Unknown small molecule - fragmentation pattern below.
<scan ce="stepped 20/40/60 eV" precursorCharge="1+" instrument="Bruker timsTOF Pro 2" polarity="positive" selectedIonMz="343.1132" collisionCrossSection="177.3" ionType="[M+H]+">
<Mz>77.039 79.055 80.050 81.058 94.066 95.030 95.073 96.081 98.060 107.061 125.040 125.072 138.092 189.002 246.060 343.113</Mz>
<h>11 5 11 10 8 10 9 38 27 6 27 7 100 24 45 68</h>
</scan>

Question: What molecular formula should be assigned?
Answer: C15H19FN2O4S
Question: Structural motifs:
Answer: methoxy; sulfonamide; benzene ring; aryl fluoride
Question: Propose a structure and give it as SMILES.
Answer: CCC(NS(=O)(=O)c1ccc(F)c(OC)c1)c1c(C)noc1C
